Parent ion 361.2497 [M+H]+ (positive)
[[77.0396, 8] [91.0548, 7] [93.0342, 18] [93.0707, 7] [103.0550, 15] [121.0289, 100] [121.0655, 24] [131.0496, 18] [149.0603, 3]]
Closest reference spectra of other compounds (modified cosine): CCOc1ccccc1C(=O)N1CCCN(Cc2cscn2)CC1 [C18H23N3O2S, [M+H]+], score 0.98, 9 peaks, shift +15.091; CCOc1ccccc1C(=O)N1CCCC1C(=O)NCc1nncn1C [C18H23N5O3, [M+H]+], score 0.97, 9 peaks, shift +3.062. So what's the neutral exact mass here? 360.2413. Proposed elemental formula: C21H32N2O3. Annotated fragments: 131.0496 C9H7O+; 121.0655 C8H9O+; 121.0289 C7H5O2+; 103.0550 C8H7+; 93.0342 C6H5O+. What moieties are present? amide, alcohol, tertiary amine, benzene ring, piperazine. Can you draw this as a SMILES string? CCOc1ccccc1C(=O)N1CCN(CC(O)CC2CCCC2)CC1. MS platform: Bruker timsTOF Pro 2. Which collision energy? 60 eV. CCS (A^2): 196.5.
